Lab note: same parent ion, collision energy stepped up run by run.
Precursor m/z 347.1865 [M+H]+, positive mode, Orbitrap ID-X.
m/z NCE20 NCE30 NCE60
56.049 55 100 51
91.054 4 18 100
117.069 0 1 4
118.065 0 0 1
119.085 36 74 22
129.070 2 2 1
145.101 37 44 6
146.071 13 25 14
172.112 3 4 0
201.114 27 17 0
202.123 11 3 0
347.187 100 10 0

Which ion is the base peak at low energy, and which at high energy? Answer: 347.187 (C21H23N4O+) and 91.054 (C7H7+), respectively.
- Product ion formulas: 202.123 C13H16NO+, 201.114 C11H13N4+, 146.071 C8H8N3+, 119.085 C9H11+, 91.054 C7H7+, 56.049 C3H6N+
- Determine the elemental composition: C21H22N4O
- Structure, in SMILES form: CCC(C(=O)N1CC(n2cc(-c3ccccc3)nn2)C1)c1ccccc1
